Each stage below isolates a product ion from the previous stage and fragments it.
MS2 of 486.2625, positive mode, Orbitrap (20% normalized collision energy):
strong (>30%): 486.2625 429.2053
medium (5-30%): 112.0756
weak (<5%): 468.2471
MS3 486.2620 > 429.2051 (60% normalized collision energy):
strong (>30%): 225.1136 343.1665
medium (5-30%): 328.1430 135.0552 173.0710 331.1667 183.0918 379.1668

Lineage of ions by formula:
C27H32N7O2+ -(C3H7N)-> C24H25N6O2+
Adduct	[M+H]+
Formula	C27H31N7O2
Smiles	C=CC(=O)Nc1cc(Nc2nccc(-c3cn(C)c4ccccc34)n2)c(OC)cc1N(C)CCNC
